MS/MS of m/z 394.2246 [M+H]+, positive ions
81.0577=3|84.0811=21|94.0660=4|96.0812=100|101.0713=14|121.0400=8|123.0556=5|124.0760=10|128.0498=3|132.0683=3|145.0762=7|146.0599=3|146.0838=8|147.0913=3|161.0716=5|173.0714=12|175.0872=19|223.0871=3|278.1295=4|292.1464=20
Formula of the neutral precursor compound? C22H27N5O2. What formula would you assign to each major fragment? 292.1464 C18H18N3O+; 175.0872 C10H11N2O+; 173.0714 C10H9N2O+; 146.0838 C9H10N2+; 124.0760 C7H10NO+; 101.0713 C4H9N2O+; 96.0812 C6H10N+; 84.0811 C5H10N+. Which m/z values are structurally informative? 84.0811 = tetrahydropyridinium (piperidine type). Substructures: amide; tertiary amine; benzene ring; pyridine; piperidine. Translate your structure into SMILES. CNC(=O)CN1CCC(Nc2ccc(C(=O)N3CCc4ccccc43)cn2)CC1. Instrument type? Bruker timsTOF Pro 2. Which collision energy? 60 eV. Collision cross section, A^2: 200.1.
